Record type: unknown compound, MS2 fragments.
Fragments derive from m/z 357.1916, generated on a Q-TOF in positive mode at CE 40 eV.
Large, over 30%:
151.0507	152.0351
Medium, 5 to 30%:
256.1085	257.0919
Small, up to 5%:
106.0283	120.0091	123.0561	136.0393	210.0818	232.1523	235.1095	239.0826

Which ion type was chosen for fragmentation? [M+H]+. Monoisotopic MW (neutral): 356.1848. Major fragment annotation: 256.1085 C14H14N3O2+; 151.0507 C7H7N2O2+; 136.0393 C7H6NO2+; 123.0561 C6H7N2O+; 120.0091 C6H2NO2+. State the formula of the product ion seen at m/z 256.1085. C14H14N3O2+. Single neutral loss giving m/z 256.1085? C5H11NO. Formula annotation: C19H24N4O3. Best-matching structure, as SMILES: CC(=O)N(Cc1ccc(NC(=O)c2cc(C(N)=O)cn2C)cc1)C(C)C.
